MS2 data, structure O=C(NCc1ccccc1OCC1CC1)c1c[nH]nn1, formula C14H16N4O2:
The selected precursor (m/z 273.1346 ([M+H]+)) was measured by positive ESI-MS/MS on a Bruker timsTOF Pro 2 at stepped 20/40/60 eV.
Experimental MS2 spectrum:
|m/z|相対強度|帰属|
|---|---|---|
|77.0391|27|C6H5+|
|79.0549|13|C6H7+|
|85.0404|3||
|91.0548|23|C7H7+|
|96.0197|19|C3H2N3O+|
|103.0551|3|C8H7+|
|105.0706|8|C8H9+|
|107.0498|100|C7H7O+|
|113.0461|13|C3H5N4O+|
|119.0499|22|C8H7O+|
|125.0462|13|C4H5N4O+|
|131.0508|3|C9H7O+|
|133.0653|13|C9H9O+|
|161.0967|26|C11H13O+|
|167.0932|21||
|273.1354|11|C14H17N4O2+|
CCS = 166.5
